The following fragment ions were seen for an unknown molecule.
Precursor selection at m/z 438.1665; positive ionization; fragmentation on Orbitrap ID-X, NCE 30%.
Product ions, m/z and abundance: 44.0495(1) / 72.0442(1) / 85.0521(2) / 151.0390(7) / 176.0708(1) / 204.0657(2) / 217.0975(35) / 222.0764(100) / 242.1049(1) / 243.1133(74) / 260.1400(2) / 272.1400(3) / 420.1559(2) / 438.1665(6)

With [M+H]+ as the ion type, we get M = 438.1665 - 1.0073 = 437.1592.
100 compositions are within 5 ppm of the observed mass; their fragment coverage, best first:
C16H23N9O4S -0.3 ppm, 100%
C14H25FN7O6P +1.0 ppm, 100%
C23H23N3O6 +1.2 ppm, 100%
C13H21F2N9O6 +2.1 ppm, 100%
Tied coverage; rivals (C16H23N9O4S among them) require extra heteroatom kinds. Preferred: C23H23N3O6, +1.2 ppm, RDBE 14.
Consistent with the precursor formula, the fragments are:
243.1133 C14H15N2O2+, loss of C9H9NO4
222.0764 C11H12NO4+, loss of C12H12N2O2
217.0975 C12H13N2O2+, loss of C11H11NO4
151.0390 C8H7O3+, loss of C15H17N3O3
Matched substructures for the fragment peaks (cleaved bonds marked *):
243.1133 *CCn1nc(-c2ccc(OCC)cc2)ccc1=O
222.0764 *CCNC(=O)COc1ccc2c(c1)OCO2
217.0975 *n1nc(-c2ccc(OCC)cc2)ccc1=O
151.0390 *COc1ccc2c(c1)OCO2
ID: CCOc1ccc(-c2ccc(=O)n(CCNC(=O)COc3ccc4c(c3)OCO4)n2)cc1  FORMULA: C23H23N3O6
